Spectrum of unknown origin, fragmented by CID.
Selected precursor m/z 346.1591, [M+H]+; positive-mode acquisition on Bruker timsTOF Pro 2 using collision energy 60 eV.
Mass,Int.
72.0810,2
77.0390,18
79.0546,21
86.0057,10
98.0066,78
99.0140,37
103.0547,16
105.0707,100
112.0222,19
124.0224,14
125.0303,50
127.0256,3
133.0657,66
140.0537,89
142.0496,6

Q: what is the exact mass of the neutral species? 345.1511
Key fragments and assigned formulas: 140.0537 C7H10NS+, 133.0657 C9H9O+, 105.0707 C8H9+
Best-fit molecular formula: C18H23N3O2S
Rings/DBs: 9
Elucidated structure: CCC(C)(NC(=O)CNC(=O)c1cc(C)cc(C)c1)c1nccs1
